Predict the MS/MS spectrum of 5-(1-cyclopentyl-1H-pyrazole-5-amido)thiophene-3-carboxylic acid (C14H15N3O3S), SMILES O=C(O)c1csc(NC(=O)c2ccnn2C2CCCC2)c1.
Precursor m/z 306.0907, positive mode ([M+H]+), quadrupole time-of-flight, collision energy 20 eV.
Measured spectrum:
126.002[100.0]
238.027[46.7]
95.025[27.3]
220.020[7.9]
238.032[6.4]
239.037[6.2]
73.064[2.2]
Collision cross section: 173.6
